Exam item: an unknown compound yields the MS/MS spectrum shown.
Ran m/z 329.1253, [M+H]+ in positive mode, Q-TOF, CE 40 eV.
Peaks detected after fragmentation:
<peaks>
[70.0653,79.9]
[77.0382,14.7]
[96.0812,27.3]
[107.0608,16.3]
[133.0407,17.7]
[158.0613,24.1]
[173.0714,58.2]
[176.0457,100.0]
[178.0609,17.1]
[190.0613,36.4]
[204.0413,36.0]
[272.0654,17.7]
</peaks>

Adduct [M+H]+ -> M = 329.1253 - 1.0073 = 328.1180 Da
10 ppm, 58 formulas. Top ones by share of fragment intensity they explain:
C14H21N2O5P -2.4 ppm, 96%
C16H16N4O4 +2.6 ppm, 100%
C11H17ClN8O2 +5.3 ppm, 100%
C10H17N8O3P +5.8 ppm, 100%
Candidate C16H16N4O4 preferred (+2.6 ppm, RDBE 11); candidates such as C11H17ClN8O2 achieve the same coverage only with more heteroatom kinds.
Fragments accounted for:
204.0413 C9H6N3O3+, loss of C7H11NO
190.0613 C9H8N3O2+, loss of C7H9NO2
176.0457 C8H6N3O2+, loss of C8H11NO2
173.0714 C10H9N2O+, loss of C6H8N2O3
158.0613 C10H8NO+, loss of C6H9N3O3
96.0812 C6H10N+, loss of C10H7N3O4
70.0653 C4H8N+, loss of C12H9N3O4; pyrrolinium (proline/pyrrolidine immonium)
The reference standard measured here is 1-cyclopropyl-5-oxo-N-[4-(5-oxo-4,5-dihydro-1,2,4-oxadiazol-3-yl)phenyl]pyrrolidine-3-carboxamide, C16H16N4O4, O=C(Nc1ccc(-c2noc(=O)[nH]2)cc1)C1CC(=O)N(C2CC2)C1.
